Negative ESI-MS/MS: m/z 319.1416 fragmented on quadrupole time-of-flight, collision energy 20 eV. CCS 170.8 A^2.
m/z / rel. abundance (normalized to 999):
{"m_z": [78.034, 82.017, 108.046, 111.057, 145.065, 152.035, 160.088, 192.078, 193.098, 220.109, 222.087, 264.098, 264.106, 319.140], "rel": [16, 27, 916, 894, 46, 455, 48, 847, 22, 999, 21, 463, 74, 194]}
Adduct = [M-H]-
Candidate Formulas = C15H20N4O4 (+1.3 ppm), C12H21FN4O5 (-2.3 ppm), C9H21N8O3P (+4.5 ppm), C15H21ClN6 (-8.6 ppm); 31 CHNOPSFCl formulas within 10 ppm
Formula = C15H20N4O4
Fragments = 192.078 C9H10N3O2-, 160.088 C9H10N3-, 152.035 C7H6NO3-, 111.057 C5H7N2O-, 108.046 C6H6NO-
Smiles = CCc1nocc1C(=O)NC1COCC1Oc1cnn(CC)c1
